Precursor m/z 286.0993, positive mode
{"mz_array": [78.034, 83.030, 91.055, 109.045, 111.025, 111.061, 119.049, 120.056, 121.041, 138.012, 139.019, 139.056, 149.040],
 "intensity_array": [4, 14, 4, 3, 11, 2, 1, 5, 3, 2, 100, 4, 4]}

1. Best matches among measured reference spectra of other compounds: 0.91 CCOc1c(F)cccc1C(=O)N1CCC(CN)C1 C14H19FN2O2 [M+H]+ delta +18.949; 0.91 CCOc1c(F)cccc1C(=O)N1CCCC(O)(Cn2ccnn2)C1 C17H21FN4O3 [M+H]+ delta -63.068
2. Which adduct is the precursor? [M+H]+
3. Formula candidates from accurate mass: C7H14ClF2N7O (+1.3 ppm), C15H12FN3O2 (+2.3 ppm), C11H21Cl2NO3 (+7.6 ppm), C10H21ClNO4P (+8.2 ppm), C8H17F2N5S2 (+9.4 ppm); 29 CHNOPSFCl formulas within 10 ppm
4. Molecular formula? C15H12FN3O2
5. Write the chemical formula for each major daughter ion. 139.056 C8H8FO+, 120.056 C6H6N3+, 111.025 C6H4FO+, 91.055 C7H7+, 83.030 C5H4F+
6. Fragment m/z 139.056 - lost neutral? C7H5N3O
7. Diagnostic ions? 109.045 = fluorobenzyl
8. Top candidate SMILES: CCOc1c(F)cccc1-c1nc(-c2ccccn2)no1
9. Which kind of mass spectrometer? Bruker timsTOF Pro 2
10. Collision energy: 40 eV
